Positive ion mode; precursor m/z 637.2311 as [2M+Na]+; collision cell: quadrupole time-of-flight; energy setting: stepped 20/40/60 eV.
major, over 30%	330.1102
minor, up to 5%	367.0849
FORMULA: C19H17NO3
